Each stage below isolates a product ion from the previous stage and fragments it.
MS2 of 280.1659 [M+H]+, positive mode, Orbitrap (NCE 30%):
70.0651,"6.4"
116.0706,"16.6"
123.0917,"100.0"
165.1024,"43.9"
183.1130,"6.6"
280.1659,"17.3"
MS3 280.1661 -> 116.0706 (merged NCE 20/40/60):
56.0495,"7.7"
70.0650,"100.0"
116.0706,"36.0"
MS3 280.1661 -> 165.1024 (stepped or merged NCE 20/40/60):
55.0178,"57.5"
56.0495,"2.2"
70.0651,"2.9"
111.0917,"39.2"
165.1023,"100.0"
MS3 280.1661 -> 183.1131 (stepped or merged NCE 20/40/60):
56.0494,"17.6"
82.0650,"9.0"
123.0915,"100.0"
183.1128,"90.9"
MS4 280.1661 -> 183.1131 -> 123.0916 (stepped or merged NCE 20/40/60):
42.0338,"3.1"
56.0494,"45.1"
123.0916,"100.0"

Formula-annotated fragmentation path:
C14H22N3O3+ -(C9H12N2O)-> C5H10NO2+
C14H22N3O3+ -(C5H9NO2)-> C9H13N2O+
Formula: C14H21N3O3
Smiles: Cc1nn(C)c(C)c1CCC(=O)N1CCCC1C(=O)O
